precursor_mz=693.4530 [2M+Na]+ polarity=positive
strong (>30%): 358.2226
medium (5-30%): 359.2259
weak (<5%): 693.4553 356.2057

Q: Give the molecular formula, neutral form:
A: C17H29N5O2
Q: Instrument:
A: Bruker timsTOF Pro 2
Q: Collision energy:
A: 20/40/60 eV combined
Q: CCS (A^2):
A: 254.0
